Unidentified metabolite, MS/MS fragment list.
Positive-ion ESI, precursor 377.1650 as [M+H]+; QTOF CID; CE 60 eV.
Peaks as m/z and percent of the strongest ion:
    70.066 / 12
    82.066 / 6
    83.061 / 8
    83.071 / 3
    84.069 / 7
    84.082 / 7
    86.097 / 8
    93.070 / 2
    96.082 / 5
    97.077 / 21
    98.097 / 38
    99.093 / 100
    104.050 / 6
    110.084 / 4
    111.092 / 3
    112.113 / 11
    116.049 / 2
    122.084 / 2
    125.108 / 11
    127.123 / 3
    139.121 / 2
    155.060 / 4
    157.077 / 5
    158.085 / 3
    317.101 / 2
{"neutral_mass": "376.1569", "precursor_ion": "C18H25N4O3S+", "fragments": "99.093 C5H11N2+, 98.097 C6H12N+, 97.077 C5H9N2+", "formula": "C18H24N4O3S", "rdbe": "9", "groups": "alcohol, tertiary amine, sulfonamide, benzene ring, piperazine, pyrimidine", "smiles": "CCC(O)CN1CCN(S(=O)(=O)c2cnc(-c3ccccc3)nc2)CC1"}
